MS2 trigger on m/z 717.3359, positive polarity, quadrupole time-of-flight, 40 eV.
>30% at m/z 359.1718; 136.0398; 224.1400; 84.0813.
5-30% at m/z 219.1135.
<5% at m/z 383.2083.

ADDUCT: [2M+H]+
FORMULA: C18H22N4O4
SMILES: N1(C(=O)c2ccc(O)nc2C)CCCCC1c1nnc(C2CCCO2)o1
